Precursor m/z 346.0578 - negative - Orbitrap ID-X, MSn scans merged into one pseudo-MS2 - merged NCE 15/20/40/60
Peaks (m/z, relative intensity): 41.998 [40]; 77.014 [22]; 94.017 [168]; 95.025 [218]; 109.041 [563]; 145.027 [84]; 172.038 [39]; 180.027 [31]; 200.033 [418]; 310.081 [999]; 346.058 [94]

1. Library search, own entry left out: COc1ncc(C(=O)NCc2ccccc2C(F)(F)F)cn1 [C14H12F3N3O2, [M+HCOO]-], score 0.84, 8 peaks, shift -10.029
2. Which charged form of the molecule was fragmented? [M+Cl]-
3. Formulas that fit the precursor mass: C14H12F3N3O2 (+0.8 ppm), C13H23Cl2NOS (+2.1 ppm), C10H22N3O2PS2 (-2.3 ppm), C8H18Cl2F3N5 (-2.4 ppm); 27 CHNOPSFCl formulas within 5 ppm
4. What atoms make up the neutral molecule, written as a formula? C14H12F3N3O2
5. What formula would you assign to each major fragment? 310.081 C14H11F3N3O2-; 200.033 C9H5F3NO-; 180.027 C9H4F2NO-; 172.038 C8H5F3N-; 145.027 C7H4F3-; 109.041 C5H5N2O-; 95.025 C4H3N2O-; 41.998 CNO-
6. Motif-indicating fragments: 41.998 = cyanate
7. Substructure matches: amide; methoxy; benzene ring; pyrimidine; trifluoromethyl
8. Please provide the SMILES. O(C)c1ncc(C(=O)NCc2ccc(C(F)(F)F)cc2)cn1
9. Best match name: 2-METHOXY-N-{[4-(TRIFLUOROMETHYL)PHENYL]METHYL}PYRIMIDINE-5-CARBOXAMIDE
